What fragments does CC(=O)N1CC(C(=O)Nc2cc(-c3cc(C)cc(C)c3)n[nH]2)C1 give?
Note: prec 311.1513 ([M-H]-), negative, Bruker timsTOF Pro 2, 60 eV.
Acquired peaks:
(131.0870,0.03);
(171.0892,0.03);
(171.0930,0.03);
(185.1162,0.02);
(186.1034,1.00);
(196.0865,0.12);
(198.1029,0.22);
(212.0837,0.35)
